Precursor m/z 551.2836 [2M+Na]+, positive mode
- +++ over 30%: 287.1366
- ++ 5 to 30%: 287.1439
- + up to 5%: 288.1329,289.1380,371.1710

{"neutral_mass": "264.1474", "formula": "C14H20N2O3", "precursor_ion": "C28H40N4NaO6+", "name": "N-[6-(2-methylpropoxy)pyridin-3-yl]oxolane-3-carboxamide", "smiles": "C1OCCC1C(=O)Nc1ccc(OCC(C)C)nc1", "instrument": "Bruker timsTOF Pro 2", "collision_energy": "20/40/60 eV combined", "ccs": "239.3"}
